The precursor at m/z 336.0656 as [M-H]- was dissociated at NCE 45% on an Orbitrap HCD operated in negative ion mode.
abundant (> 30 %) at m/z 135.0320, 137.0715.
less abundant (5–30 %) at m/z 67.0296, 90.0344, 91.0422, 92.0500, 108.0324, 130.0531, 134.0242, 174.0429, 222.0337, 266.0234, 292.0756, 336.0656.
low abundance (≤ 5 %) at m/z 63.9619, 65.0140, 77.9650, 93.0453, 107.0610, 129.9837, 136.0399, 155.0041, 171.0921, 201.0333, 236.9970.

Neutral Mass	337.0732
Formula	C14H15N3O5S
Precursor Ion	C14H14N3O5S-
Fragments	292.0756 C13H14N3O3S-; 137.0715 C7H9N2O-; 135.0320 C7H5NO2-; 134.0242 C7H4NO2-; 91.0422 C6H5N-
Smiles	O=C(O)c1ccc(NS(=O)(=O)c2cnn(C3CCOC3)c2)cc1
